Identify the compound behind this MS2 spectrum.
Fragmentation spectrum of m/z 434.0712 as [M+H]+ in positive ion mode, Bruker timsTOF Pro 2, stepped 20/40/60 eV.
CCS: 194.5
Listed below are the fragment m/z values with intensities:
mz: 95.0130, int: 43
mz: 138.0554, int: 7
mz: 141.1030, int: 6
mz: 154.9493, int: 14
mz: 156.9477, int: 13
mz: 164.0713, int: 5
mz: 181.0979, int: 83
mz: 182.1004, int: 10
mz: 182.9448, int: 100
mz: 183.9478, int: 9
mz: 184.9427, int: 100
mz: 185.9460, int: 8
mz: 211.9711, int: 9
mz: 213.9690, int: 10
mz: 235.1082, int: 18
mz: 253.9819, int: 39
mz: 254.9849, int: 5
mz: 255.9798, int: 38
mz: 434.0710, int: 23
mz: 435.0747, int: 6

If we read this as [M+H]+, the neutral should be 434.0712 - 1.0073 = 433.0639 Da.
Elemental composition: C19H20BrN3O4, +0.5 ppm, RDBE 11.
Interpreting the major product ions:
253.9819 C10H9BrNO2+, loss of C9H12N2O2
235.1082 C12H15N2O3+, loss of C7H6BrNO
182.9448 C7H4BrO+, loss of C12H17N3O3
181.0979 C9H13N2O2+, loss of C10H8BrNO2
95.0130 C5H3O2+, loss of C14H18BrN3O2
For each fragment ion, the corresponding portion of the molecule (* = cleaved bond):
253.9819 *C(=O)CCNC(=O)c1ccc(Br)cc1
235.1082 *CCC(=O)N1CCN(C(=O)c2ccoc2)CC1
182.9448 *C(=O)c1ccc(Br)cc1
181.0979 *N1CCN(C(=O)c2ccoc2)CC1
So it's O=C(NCCC(=O)N1CCN(C(=O)c2ccoc2)CC1)c1ccc(Br)cc1, which fits C19H20BrN3O4.
